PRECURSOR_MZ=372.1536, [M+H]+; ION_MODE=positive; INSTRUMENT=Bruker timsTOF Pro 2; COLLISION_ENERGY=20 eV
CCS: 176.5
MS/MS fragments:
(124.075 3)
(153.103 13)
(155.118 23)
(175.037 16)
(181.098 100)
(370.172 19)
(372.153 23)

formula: C17H20F3N3O3
smiles: CN1CC2C(CCCN2C(=O)NCc2ccc(OC(F)F)c(F)c2)C1=O
